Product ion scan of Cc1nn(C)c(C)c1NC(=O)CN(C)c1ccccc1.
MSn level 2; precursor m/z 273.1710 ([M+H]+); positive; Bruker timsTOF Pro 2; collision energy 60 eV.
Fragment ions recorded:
77.0389|64; 80.0495|10; 91.0550|15; 92.0502|8; 95.0610|16; 103.0550|15; 104.0503|40; 105.0578|43; 109.0767|31; 118.0659|19
120.0816|100
Collision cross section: 166.1
